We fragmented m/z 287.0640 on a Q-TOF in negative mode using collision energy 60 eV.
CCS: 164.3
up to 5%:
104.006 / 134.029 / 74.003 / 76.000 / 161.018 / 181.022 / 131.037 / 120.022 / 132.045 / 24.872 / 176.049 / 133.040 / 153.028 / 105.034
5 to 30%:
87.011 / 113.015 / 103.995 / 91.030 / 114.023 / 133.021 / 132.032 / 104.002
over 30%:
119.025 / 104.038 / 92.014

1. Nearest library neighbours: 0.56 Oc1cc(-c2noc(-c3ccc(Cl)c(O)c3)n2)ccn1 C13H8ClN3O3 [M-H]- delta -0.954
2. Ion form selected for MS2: [M-H]-
3. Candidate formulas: C9H16Cl2F2N4 (-2.5 ppm), C12H11F3N2O3 (-3.1 ppm), C12H17ClN2O2S (+4.7 ppm); 51 CHNOPSFCl formulas within 10 ppm
4. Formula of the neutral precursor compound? C12H11F3N2O3
5. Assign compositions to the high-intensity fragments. 119.025 C6H3N2O-, 92.014 C5H2NO-, 87.011 C6HN-
6. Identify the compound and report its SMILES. C(N(CC=C)C(=O)c1ccnc(C(=O)O)c1)C(F)(F)F
